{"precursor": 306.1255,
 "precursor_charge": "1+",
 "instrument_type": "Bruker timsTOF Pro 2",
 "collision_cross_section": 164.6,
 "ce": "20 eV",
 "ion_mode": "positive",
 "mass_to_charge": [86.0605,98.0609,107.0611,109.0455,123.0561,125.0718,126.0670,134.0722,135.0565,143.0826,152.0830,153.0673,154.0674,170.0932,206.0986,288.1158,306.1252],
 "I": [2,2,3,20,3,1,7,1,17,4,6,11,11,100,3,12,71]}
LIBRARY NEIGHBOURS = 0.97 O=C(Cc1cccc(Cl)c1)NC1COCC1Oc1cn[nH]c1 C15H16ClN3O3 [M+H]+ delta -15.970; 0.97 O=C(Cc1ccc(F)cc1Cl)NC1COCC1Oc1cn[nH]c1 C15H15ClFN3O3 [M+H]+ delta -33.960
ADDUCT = [M+H]+
NEUTRAL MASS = 305.1176
FORMULA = C15H16FN3O3
FRAGMENTS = 288.1158 C15H15FN3O2+; 154.0674 C8H9FNO+; 143.0826 C6H11N2O2+; 109.0455 C7H6F+
DIAGNOSTIC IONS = 109.0455 = fluorobenzyl
GROUPS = amide; benzene ring; pyrazole; aryl fluoride
SMILES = O=C(Cc1ccccc1F)NC1COCC1Oc1cn[nH]c1
NAME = 2-(2-fluorophenyl)-N-[(3S,4S)-4-(1H-pyrazol-4-yloxy)oxolan-3-yl]acetamide
